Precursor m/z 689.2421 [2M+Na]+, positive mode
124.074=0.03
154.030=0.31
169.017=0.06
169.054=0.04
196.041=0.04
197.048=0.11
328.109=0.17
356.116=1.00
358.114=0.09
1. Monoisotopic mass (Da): 333.1259
2. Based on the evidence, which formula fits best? C15H19N5O2S
3. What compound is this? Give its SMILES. Cc1ccccc1-n1nnnc1SCC(=O)NCC1CCCO1
4. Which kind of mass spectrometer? Bruker timsTOF Pro 2
5. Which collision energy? 20/40/60 eV combined
6. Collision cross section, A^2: 253.9
